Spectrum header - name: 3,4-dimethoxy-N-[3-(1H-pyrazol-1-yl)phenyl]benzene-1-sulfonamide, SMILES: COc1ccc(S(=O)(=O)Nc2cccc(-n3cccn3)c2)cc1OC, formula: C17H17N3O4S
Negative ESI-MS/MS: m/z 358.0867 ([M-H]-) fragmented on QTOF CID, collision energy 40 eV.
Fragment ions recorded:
strong (>30%): 264.0787
medium (5-30%): 342.0579 328.0410 314.0632 279.1020 278.0944 237.0673 236.0839 211.0646 208.0882 196.0402
weak (<5%): 358.0873 263.0705 250.0994 158.0721 95.0139
Collision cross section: 184.3
